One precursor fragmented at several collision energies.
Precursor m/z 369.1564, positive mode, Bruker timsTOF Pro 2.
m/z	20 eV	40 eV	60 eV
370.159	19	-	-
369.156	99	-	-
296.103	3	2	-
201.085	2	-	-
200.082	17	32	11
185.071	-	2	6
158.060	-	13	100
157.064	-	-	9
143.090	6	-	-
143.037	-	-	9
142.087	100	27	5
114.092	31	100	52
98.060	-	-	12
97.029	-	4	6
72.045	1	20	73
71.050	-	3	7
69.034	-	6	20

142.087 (C7H12NO2+) is most intense at low collision energy but is overtaken by 158.060 (C10H8NO+) at high collision energy.
How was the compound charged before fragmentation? [M+H]+
Based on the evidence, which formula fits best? C19H20N4O4
Can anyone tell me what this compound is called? rac-(2R,5S)-5-[3-(6-methoxyquinolin-2-yl)-1,2,4-oxadiazol-5-yl]-N,N-dimethyloxolane-2-carboxamide
In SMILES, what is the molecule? COc1ccc2nc(-c3noc(C4CCC(C(=O)N(C)C)O4)n3)ccc2c1
